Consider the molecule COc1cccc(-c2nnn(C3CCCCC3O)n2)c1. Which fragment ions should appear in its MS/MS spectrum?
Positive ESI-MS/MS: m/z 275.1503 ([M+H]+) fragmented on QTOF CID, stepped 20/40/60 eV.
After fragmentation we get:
strong (>30%): 134.0604 149.0713 177.0776 [C8H9N4O+]
medium (5-30%): 77.0391 [C6H5+] 78.0467 [C6H6+] 81.0707 [C6H9+] 91.0507 108.0574 [C5H6N3+] 119.0370 [C5H3N4+] 120.0574 [C6H6N3+] 275.1509 [C14H19N4O2+]
weak (<5%): 79.0547 [C6H7+]
CCS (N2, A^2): 167.3
